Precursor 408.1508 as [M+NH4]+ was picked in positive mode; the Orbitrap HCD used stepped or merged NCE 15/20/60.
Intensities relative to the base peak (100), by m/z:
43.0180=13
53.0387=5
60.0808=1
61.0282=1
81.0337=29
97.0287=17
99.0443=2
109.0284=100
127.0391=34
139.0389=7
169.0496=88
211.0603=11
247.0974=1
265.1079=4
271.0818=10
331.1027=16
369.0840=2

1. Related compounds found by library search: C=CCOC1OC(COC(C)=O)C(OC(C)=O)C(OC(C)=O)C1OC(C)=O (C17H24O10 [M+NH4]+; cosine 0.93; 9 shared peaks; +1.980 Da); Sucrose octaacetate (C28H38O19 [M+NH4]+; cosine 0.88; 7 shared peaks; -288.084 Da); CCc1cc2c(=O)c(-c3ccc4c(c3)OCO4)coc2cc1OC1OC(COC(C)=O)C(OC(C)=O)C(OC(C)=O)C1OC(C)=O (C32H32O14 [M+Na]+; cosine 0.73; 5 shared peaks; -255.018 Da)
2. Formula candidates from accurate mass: C11H19N8O6P (+1.2 ppm), C16H26Cl2F2O4 (-1.7 ppm), C16H22O11 (+2.0 ppm), C18H22N4O2S2 (-3.7 ppm), C12H21F3N4O5S (-3.8 ppm); 78 CHNOPSFCl formulas within 5 ppm
3. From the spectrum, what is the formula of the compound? C16H22O11
4. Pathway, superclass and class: Carbohydrates / Saccharides
5. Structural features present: ester
6. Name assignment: beta-D-Glucose pentaacetate
7. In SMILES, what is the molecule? CC(=O)OCC1OC(OC(C)=O)C(OC(C)=O)C(OC(C)=O)C1OC(C)=O
